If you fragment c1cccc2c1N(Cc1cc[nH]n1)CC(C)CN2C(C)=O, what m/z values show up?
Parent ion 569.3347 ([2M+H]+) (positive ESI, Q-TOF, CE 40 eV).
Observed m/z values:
mz        Abund (%) ion
163.124   7         C10H15N2+
205.135   100       C12H17N2O+
243.161   40        C14H19N4+
285.172   92        C16H21N4O+
